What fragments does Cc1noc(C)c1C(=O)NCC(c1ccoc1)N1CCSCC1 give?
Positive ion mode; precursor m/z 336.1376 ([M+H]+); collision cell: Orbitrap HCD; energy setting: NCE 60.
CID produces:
124.040 999 C6H6NO2+
110.060 25 C6H8NO+
104.053 78 C4H10NS+
82.029 942 C4H4NO+
43.018 335 C2H3O+
